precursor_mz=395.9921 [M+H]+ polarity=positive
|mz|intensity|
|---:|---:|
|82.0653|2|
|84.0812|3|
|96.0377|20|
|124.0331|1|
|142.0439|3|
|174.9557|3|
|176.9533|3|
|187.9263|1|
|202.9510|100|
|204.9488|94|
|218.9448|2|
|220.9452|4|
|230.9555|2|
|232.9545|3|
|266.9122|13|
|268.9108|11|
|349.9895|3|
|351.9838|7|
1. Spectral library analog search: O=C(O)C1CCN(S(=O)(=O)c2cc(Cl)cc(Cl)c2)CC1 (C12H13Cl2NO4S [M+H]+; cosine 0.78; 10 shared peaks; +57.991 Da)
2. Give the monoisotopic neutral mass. 394.9838
3. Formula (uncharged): C13H15BrFNO5S
4. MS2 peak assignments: 266.9122 C7H5BrFO3S+, 202.9510 C7H5BrFO+, 96.0377 C6H5F+
5. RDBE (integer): 6
6. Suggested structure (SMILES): COc1ccc(Br)c(S(=O)(=O)N2C(C)CCC2C(=O)O)c1F
7. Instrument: Bruker timsTOF Pro 2
8. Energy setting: 40 eV
9. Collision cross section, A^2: 167.3
